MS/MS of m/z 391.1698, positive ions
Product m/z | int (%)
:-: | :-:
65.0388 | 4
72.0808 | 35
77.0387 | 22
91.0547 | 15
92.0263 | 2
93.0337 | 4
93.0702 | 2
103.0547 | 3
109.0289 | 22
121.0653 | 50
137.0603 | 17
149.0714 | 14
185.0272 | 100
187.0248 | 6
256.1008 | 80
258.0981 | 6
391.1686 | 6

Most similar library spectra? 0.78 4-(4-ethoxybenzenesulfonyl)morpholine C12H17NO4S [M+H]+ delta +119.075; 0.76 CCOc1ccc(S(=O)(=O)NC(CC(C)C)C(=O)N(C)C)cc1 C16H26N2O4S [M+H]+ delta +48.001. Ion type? [M+H]+. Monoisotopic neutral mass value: 390.1613. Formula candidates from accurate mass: C20H24ClFN4O (+0.7 ppm), C11H27ClN6O7 (-1.2 ppm), C18H31O5PS (-1.2 ppm), C20H26N2O4S (+3.1 ppm), C15H24ClF5N4 (+4.0 ppm); 120 CHNOPSFCl formulas within 10 ppm. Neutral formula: C20H26N2O4S. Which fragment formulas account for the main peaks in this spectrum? 256.1008 C12H18NO3S+, 185.0272 C8H9O3S+, 121.0653 C8H9O+, 77.0387 C6H5+, 72.0808 C4H10N+. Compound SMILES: CCCN(CC(=O)Nc1ccccc1C)S(=O)(=O)c1ccc(OCC)cc1. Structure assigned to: N-(2-methylphenyl)-2-(N-propyl-4-ethoxybenzenesulfonamido)acetamide. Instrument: Bruker timsTOF Pro 2. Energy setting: stepped 20/40/60 eV. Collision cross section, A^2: 194.9.
